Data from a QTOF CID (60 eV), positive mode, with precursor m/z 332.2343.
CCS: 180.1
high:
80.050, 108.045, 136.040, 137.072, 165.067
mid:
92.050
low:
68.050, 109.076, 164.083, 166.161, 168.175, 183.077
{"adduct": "[M+H]+", "neutral_mass": "331.2260", "fragments": "165.067 C8H9N2O2+, 137.072 C7H9N2O+, 136.040 C7H6NO2+, 109.076 C6H9N2+, 108.045 C6H6NO+, 92.050 C6H6N+, 80.050 C5H6N+", "formula": "C19H29N3O2", "rdbe": "7", "groups": "amide", "smiles": "Cc1nn(C)c(=O)c(C(=O)N2CCCC3(CCCCC3)CC2)c1C"}
